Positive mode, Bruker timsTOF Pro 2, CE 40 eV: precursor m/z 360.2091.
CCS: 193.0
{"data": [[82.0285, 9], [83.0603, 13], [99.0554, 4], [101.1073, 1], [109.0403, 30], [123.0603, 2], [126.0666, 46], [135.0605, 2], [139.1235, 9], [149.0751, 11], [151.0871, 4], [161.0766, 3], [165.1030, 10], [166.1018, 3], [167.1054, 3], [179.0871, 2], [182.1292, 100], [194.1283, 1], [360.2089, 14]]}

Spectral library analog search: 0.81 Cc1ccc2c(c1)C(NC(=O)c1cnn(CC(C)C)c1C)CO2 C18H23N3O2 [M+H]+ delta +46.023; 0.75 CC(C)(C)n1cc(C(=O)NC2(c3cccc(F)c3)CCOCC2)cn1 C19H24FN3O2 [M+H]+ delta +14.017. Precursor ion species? [M+H]+. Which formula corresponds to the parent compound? C20H26FN3O2. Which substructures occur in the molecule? amide; benzene ring; pyrazole; aryl fluoride. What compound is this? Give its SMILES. Cn1cc(C(=O)NC2(c3cccc(F)c3)CCOCC2)c(C(C)(C)C)n1. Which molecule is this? 3-tert-butyl-N-[4-(3-fluorophenyl)oxan-4-yl]-1-methyl-1H-pyrazole-4-carboxamide.
